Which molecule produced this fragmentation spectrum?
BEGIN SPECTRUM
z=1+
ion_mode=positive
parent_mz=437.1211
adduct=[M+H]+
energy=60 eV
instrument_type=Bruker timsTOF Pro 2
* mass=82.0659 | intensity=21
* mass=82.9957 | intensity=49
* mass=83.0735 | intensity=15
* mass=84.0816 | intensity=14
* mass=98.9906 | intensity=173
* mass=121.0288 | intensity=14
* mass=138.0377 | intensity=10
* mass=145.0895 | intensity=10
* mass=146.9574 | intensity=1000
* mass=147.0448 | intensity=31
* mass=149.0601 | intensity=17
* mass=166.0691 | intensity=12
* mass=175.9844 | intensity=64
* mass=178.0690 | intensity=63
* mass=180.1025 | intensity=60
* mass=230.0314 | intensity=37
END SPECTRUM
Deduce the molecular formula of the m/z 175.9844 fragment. C5H6NO2S2+
What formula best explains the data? C20H24N2O5S2
Index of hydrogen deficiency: 10
Predicted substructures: amide, sulfonamide, benzene ring, piperidine, thiophene
Predicted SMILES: CN(CC1COc2ccccc2O1)C(=O)C1CCCN(S(=O)(=O)c2cccs2)C1
Compound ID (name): N-[(2,3-dihydro-1,4-benzodioxin-2-yl)methyl]-N-methyl-1-(thiophene-2-sulfonyl)piperidine-3-carboxamide
